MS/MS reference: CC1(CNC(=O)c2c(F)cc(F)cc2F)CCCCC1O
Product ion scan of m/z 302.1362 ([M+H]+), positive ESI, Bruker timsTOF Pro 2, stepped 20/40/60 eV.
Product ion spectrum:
faint (0-5%) | 81.013, 81.070 [C6H9+], 302.136 [C15H19F3NO2+]
moderate (5-30%) | 67.054 [C5H7+], 131.011 [C6H2F3+], 188.032 [C8H5F3NO+]
intense (30-100%) | 109.102 [C8H13+], 159.006 [C7H2F3O+], 176.032 [C7H5F3NO+], 284.126 [C15H17F3NO+]
CCS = 163.8
